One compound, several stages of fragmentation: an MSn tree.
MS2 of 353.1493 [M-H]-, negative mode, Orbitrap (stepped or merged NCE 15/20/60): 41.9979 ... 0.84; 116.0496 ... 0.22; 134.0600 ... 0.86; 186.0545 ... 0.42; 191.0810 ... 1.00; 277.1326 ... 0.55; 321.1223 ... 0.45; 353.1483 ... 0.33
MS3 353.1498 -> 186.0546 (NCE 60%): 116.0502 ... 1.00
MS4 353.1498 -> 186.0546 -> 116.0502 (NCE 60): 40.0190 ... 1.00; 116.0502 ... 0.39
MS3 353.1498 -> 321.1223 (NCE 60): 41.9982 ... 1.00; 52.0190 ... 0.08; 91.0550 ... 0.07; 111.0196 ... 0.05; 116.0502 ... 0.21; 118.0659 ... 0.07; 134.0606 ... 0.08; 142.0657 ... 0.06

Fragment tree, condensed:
C20H21N2O4- -(C9H13NO2)-> C11H8NO2- -(C3H2O2)-> C8H6N-
C20H21N2O4- -(CH4O)-> C19H17N2O3-
Q: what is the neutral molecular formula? C20H22N2O4
Structure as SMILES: COC(=O)C(Cc1ccccc1)NC(=O)CNC(=O)c1ccc(C)cc1
